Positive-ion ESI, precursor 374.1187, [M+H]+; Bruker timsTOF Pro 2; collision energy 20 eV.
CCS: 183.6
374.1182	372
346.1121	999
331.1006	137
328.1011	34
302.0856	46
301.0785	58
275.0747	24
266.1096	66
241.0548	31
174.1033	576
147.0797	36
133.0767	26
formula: C18H17ClFN5O
smiles: Cc1ccc(-n2nnnc2N2CCOC(c3ccc(F)cc3Cl)C2)cc1
